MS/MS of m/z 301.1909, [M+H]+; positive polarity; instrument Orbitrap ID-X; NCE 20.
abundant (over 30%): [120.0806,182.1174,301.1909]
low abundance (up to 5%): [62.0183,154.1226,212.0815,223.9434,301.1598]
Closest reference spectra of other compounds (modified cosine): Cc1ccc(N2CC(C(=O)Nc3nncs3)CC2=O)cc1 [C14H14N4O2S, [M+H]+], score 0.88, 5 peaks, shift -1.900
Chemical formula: C18H24N2O2
Enter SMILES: C1CCCN(C(=O)C2CC(=O)N(c3ccccc3C)C2)CC1
